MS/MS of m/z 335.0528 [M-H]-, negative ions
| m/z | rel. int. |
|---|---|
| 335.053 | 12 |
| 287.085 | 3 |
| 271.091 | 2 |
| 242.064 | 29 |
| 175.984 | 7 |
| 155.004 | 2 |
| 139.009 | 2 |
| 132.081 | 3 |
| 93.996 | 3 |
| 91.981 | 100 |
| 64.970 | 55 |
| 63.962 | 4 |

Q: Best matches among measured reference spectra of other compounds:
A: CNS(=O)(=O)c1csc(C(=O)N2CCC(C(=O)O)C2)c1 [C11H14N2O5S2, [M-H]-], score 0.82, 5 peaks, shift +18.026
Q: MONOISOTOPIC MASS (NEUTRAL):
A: 336.0602
Q: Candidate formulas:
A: C15H16N2O3S2 (-0.5 ppm), C9H15F3N2O6S (-0.6 ppm), C10H9ClN10O2 (+0.7 ppm), C11H19ClF2O5S (-2.7 ppm); 57 CHNOPSFCl formulas within 5 ppm
Q: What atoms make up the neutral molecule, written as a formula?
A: C15H16N2O3S2
Q: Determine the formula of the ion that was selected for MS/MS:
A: C15H15N2O3S2-
Q: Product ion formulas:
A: 242.064 C14H12NOS-; 175.984 C5H6NO2S2-; 91.981 CH2NO2S-; 64.970 HO2S-; 63.962 O2S-
Q: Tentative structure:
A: CNS(=O)(=O)c1csc(C(=O)N2CCc3cccc(C)c32)c1
Q: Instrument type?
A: Orbitrap ID-X
Q: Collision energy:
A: NCE 30
